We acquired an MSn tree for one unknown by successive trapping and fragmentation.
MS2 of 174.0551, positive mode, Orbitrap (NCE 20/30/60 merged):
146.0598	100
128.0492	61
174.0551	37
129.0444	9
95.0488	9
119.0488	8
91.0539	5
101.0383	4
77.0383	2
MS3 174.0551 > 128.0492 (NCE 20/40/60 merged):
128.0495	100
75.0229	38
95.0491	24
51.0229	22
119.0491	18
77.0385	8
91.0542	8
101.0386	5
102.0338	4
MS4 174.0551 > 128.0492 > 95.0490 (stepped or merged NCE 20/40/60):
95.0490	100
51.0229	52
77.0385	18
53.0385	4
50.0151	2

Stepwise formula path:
C10H8NO2+ -(CH2O2)-> C9H6N+
Precursor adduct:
[M+H]+
What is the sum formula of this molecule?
C10H7NO2
Tentative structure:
c1cccc2c(C(=O)O)nccc12
What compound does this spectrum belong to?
Isoquinoline-1-carboxylic acid
